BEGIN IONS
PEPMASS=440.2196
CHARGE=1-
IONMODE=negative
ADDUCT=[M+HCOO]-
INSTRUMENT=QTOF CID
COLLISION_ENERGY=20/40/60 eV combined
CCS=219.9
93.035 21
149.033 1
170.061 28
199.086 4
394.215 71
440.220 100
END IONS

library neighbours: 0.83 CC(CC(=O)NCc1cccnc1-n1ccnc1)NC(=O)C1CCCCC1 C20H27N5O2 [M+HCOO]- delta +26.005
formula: C23H29N3O3
precursor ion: C24H30N3O5-
fragments: 394.215 C23H28N3O3-; 170.061 C11H8NO-; 93.035 C6H5O-
name: 1-{3-oxaspiro[5.5]undecan-9-yl}-3-[(6-phenoxypyridin-3-yl)methyl]urea
smiles: O=C(NCc1ccc(Oc2ccccc2)nc1)NC1CCC2(CCOCC2)CC1
